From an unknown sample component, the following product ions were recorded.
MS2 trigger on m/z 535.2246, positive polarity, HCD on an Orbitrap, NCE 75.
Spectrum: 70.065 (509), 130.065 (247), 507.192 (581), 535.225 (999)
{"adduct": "[M]+", "formula": "C33H31N2O5+", "smiles": "c1(C(=O)O)ccc(C(=O)O)c(C2=c3cc4c5c(c3Oc3c2cc2c6c3CCCN6CCC2)CCC[N+]=5CCC4)c1"}
